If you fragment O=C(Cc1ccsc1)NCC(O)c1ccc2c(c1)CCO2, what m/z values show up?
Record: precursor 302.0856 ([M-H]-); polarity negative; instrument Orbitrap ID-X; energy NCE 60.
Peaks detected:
|mass|Relative|annotation|
|---:|---:|---:|
|41.9980|549|CNO-|
|57.9755|389||
|87.9960|890|C6O-|
|129.0226|1000|C8H3NO-|
|187.0396|335|C11H7O3-|
